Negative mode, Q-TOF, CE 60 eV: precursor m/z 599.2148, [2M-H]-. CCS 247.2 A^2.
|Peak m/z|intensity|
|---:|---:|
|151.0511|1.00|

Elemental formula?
C16H16N2O4
Major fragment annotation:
151.0511 C7H7N2O2-
What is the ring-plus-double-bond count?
10
Propose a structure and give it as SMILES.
Cn1cc(C(=O)NCC(C(=O)O)c2ccccc2)ccc1=O
